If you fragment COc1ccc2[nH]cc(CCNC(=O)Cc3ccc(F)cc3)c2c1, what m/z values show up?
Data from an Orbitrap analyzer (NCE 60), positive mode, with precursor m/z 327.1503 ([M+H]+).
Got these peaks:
n	ProductMz	Rel. Int.	label
1	109.044	9	C7H6F+
2	115.054	3	C9H7+
3	117.070	4
4	130.065	4	C9H8N+
5	131.073	20	C9H9N+
6	142.065	4	C10H8N+
7	143.073	28	C10H9N+
8	144.081	6	C10H10N+
9	147.080	3	C10H11O+
10	158.060	3	C10H8NO+
11	159.068	81	C10H9NO+
12	173.084	2	C11H11NO+
13	174.091	100	C11H12NO+
